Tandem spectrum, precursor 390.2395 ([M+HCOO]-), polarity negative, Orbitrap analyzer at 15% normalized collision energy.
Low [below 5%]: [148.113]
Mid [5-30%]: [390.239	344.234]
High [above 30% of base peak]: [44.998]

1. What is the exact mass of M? 345.2416
2. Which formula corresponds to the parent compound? C20H31N3O2
3. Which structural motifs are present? tertiary amine, urea, benzene ring, morpholine
4. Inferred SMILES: CC(C)(C)c1ccc(NC(=O)NCC2(N3CCOCC3)CCC2)cc1
